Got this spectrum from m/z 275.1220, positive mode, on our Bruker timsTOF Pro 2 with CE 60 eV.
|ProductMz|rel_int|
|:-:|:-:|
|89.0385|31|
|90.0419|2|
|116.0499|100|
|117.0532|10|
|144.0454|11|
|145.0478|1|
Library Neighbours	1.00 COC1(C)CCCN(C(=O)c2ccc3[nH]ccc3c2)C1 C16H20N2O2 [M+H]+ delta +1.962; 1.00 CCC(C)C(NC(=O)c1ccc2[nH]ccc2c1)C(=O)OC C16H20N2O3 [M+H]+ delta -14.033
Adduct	[M+H]+
Formula	C15H18N2OS
Smiles	C1(C)C(C)SCCN1C(=O)c1ccc2cc[nH]c2c1
